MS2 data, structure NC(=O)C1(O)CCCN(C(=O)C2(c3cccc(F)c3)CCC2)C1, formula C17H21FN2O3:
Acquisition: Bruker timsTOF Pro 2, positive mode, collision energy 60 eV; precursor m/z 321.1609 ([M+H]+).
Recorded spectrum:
BIG PEAKS (over 30%): 109.0451
MID-SIZE PEAKS (5 to 30%): 121.0451	134.0525	101.0388	149.0765	129.0700	147.0609	128.0618
SMALL PEAKS (up to 5%): 83.0292	133.0455	100.0758	127.0547
Collision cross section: 169.5
